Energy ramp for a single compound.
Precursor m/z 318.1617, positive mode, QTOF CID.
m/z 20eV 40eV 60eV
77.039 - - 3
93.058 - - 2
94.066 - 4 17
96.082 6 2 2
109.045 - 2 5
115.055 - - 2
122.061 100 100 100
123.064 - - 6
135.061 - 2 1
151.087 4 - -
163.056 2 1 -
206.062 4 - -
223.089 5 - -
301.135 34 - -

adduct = [M+H]+
fragments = 301.135 C17H18FN2O2+; 94.066 C6H8N+
formula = C17H20FN3O2
smiles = Cc1ccc(C(=O)NCC(Cc2ccc(F)cc2)C(N)=O)n1C
